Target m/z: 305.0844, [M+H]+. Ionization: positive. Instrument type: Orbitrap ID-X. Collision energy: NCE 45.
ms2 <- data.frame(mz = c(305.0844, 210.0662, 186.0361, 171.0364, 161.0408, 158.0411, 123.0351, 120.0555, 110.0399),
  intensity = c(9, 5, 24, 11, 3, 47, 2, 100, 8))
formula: C14H10F2N4O2
rdbe: 11
groups: amide, benzene ring, imidazole
smiles: O=C(Nc1cccc(OC(F)F)c1)c1ccc2nccn2n1
